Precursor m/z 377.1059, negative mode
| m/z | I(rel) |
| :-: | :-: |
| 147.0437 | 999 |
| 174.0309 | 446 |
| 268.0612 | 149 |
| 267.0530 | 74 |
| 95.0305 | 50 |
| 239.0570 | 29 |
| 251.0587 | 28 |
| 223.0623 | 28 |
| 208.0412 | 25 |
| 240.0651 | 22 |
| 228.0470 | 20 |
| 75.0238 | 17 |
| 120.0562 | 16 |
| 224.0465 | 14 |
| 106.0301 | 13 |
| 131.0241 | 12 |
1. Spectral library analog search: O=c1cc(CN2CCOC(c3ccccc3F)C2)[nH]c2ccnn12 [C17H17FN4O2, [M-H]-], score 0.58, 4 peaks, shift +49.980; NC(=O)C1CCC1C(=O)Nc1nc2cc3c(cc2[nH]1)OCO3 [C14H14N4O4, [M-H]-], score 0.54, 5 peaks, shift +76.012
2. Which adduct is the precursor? [M-H]-
3. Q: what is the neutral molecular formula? C20H15FN4O3
4. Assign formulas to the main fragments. 268.0612 C13H8N4O3-, 267.0530 C13H7N4O3-, 174.0309 C8H4N3O2-
5. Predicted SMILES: O=C(Nc1ccc2[nH]c(=O)[nH]c2c1)c1cccnc1OCc1ccccc1F
6. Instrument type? Bruker timsTOF Pro 2
7. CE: 40 eV
8. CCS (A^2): 193.0
